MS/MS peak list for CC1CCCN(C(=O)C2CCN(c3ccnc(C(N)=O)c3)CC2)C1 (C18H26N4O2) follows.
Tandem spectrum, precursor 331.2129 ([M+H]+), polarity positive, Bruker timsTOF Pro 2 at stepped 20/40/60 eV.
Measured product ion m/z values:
331.2137 100
189.1029 30
161.1077 16
286.1921 8
154.1232 7
159.0925 6
232.1091 5
194.1545 4
204.1137 4
171.0919 3
187.0870 3
98.0967 3
107.0608 2
133.0766 2
CCS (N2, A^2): 186.4
